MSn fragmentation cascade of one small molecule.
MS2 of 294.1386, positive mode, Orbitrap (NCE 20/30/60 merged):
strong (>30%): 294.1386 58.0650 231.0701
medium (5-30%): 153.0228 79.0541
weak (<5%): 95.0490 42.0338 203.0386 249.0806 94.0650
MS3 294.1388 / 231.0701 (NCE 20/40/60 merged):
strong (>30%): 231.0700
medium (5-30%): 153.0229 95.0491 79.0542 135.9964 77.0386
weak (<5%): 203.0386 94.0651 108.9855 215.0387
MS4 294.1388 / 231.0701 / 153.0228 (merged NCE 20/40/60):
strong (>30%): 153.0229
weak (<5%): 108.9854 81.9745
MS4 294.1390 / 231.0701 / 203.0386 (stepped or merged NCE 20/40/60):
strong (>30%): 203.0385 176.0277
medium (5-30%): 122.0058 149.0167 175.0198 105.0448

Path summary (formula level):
C13H20N5OS+, minus C2H9NO gives C11H11N4S+, minus C6H6 gives C5H5N4S+
C13H20N5OS+, minus C2H9NO gives C11H11N4S+, minus C2H4 gives C9H7N4S+
1. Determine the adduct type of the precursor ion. [M+H]+
2. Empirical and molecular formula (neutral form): C13H19N5OS
3. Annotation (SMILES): CN(C)CC1(O)CCCN(c2ncnc3scnc23)C1
